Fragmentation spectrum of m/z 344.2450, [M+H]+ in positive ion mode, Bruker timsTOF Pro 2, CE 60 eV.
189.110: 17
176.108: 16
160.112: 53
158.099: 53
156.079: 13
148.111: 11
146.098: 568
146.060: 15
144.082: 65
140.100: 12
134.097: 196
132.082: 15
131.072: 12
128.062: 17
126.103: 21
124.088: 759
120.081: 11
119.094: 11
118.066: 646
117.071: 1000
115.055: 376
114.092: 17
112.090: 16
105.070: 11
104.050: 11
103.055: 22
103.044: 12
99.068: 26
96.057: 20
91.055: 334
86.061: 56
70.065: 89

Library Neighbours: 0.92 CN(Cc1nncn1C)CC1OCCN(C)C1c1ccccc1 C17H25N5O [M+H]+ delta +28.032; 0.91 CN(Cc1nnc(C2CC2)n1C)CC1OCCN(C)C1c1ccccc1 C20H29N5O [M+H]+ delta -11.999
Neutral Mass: 343.2372
Formula: C19H29N5O
Fragments: 146.098 C10H12N+, 124.088 C6H10N3+, 118.066 C8H8N+, 117.071 C9H9+, 115.055 C9H7+
Diagnostic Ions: 91.055 = benzyl/tropylium
Groups: tertiary amine, benzene ring, morpholine
Smiles: CCc1nnc(CN(C)CC2OCCN(C)C2c2ccccc2)n1C
